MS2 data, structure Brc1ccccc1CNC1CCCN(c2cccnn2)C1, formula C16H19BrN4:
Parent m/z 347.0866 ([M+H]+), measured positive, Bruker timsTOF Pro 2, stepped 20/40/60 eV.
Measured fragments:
107.0615 2
108.0565 17
120.0565 11
134.0721 19
162.1033 100
168.9655 9
347.0868 56
Collision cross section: 167.7
